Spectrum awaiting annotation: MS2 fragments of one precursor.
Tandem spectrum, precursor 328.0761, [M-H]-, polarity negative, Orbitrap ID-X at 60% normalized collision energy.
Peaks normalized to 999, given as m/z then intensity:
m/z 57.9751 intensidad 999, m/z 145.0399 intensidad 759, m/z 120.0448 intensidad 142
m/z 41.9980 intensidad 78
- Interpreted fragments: 120.0448 C7H6NO-, 57.9751 CNS-, 41.9980 CNO-
- Are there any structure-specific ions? 41.9980 = cyanate
- Deduce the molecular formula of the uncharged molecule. C16H15N3O3S
- Sum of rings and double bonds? 11
- Functional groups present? amide, methoxy, urea, benzene ring
- Structure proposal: COc1cccc(NC(=O)NC(=S)NC(=O)c2ccccc2)c1
